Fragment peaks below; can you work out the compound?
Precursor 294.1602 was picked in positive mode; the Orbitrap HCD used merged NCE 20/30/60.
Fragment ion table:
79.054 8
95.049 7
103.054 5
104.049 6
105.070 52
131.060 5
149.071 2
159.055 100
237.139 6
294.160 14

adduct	[M+H]+
formula	C18H19N3O
smiles	Cc1cccc(CN(C)C(=O)c2cnn3ccc(C)cc23)c1
